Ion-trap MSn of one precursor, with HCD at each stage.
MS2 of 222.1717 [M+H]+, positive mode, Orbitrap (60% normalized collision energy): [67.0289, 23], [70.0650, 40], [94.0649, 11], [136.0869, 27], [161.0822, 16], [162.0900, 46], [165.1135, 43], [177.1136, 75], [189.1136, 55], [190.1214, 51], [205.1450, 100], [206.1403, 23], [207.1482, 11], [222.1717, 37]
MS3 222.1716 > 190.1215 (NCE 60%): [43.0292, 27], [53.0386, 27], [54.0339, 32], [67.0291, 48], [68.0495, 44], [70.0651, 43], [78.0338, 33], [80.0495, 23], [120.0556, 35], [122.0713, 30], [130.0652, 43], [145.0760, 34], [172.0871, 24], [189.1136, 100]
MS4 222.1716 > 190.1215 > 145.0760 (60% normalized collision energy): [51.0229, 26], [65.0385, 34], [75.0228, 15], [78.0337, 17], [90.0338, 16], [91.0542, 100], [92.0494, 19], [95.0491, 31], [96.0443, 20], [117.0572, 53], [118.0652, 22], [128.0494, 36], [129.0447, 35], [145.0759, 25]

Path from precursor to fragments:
C11H20N5+ -(CH6N)-> C10H14N4+ -(CH5N2)-> C9H9N2+
Formula: C11H19N5
Smiles: CC(C)c1cc(N2CCC(N)C2)nc(N)n1
